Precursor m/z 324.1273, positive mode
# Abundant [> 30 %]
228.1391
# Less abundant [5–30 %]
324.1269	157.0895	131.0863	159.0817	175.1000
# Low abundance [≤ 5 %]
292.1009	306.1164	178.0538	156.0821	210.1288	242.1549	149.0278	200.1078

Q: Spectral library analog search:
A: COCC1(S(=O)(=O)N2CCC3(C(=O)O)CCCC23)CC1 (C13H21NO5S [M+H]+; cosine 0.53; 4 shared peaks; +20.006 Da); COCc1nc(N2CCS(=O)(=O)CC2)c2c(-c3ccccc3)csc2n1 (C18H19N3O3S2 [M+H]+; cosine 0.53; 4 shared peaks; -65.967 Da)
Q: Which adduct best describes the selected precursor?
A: [M+H]+
Q: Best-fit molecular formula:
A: C16H21NO4S
Q: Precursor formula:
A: C16H22NO4S+
Q: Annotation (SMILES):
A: COCC1(S(=O)(=O)N2CCC3(C2)OCc2ccccc23)CC1
Q: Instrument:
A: Bruker timsTOF Pro 2
Q: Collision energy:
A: 20 eV
Q: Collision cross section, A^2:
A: 169.8
